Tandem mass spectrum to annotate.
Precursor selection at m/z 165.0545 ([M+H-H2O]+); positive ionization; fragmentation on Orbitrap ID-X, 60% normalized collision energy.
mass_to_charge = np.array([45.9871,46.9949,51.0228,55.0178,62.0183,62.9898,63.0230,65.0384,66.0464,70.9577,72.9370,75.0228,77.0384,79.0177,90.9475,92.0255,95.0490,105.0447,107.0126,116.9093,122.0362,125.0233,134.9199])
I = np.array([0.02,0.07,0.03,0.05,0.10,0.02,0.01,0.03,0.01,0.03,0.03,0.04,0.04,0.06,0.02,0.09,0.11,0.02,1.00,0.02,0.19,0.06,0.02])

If [M+H-H2O]+ is correct, the neutral compound is 165.0545 + 17.0033 = 182.0578 Da.
Against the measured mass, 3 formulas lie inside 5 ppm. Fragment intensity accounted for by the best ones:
C7H12F2OS +0.5 ppm, 16%
C9H10O4 -0.7 ppm, 83%
C4H11ClN4O2 +4.0 ppm, 67%
Note: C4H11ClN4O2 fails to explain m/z 95.0490, but C9H10O4 accounts for it as C6H7O+.
Top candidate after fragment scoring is C9H10O4 at -0.7 ppm with RDBE 5.
Identify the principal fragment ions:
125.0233 C6H5O3+, loss of C3H4
122.0362 C7H6O2+, loss of C2H3O
107.0126 C6H3O2+, loss of C3H6O
95.0490 C6H7O+, loss of C3H2O2
92.0255 C6H4O+, loss of C3H5O2
77.0384 C6H5+, loss of C3H4O3; phenyl
75.0228 C6H3+, loss of C3H6O3
Our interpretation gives 2,6-DIMETHOXYBENZOIC ACID (C9H10O4): COc1cccc(OC)c1C(=O)O
Class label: Benzenoids > Benzene and substituted derivatives > Benzoic acids and derivatives
It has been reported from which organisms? Molineria capitulata, Curculigo orchioides
